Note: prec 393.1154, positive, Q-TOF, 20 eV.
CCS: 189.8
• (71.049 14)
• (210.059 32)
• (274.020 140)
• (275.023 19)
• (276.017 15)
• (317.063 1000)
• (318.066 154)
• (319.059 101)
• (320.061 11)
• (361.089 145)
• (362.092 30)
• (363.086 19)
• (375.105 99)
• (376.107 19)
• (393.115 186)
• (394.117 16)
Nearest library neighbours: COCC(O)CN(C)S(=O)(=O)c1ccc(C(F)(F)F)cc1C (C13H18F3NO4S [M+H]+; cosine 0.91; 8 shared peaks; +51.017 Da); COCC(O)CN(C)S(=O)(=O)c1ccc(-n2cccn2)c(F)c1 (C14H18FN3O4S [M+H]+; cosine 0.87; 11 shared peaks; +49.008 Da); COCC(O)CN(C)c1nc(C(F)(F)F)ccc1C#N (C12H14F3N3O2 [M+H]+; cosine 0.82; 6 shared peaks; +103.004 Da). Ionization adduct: [M+H]+. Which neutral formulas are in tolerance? C11H21FN2O12 (+0.7 ppm), C15H24N2O6S2 (+1.4 ppm), C15H19ClF2N4O4 (+4.7 ppm), C13H21ClF4N4OS (+5.2 ppm); 174 CHNOPSFCl formulas within 10 ppm. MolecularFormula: C15H24N2O6S2. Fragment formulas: 375.105 C15H23N2O5S2+; 361.089 C14H21N2O5S2+; 317.063 C12H17N2O4S2+; 274.020 C10H12NO4S2+; 210.059 C10H12NO2S+. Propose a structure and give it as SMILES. COCC(O)CN(C)S(=O)(=O)c1ccc(S(=O)(=O)N2CCCC2)cc1.
